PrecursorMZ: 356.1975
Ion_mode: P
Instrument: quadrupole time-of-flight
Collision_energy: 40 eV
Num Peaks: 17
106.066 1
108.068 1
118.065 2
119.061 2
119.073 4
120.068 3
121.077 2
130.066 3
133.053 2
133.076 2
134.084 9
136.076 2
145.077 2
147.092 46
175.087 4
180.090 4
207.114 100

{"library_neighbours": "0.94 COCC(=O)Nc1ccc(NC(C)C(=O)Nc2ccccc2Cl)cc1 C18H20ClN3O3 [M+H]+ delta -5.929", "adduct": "[M+H]+", "candidate_formulas": "C20H25N3O3 (+1.8 ppm), C10H23F6N7 (-4.8 ppm), C13H22FN9O2 (+6.1 ppm), C17H35Cl2NS (+9.8 ppm); 45 CHNOPSFCl formulas within 10 ppm", "formula": "C20H25N3O3", "precursor_ion": "C20H26N3O3+", "fragments": "207.114 C11H15N2O2+, 175.087 C10H11N2O+, 147.092 C9H11N2+, 134.084 C8H10N2+, 119.073 C8H9N+", "rdbe": "10", "groups": "amide; methoxy; aniline nitrogen; benzene ring", "smiles": "COCC(=O)Nc1ccc(NC(C)C(=O)Nc2cc(C)ccc2C)cc1"}
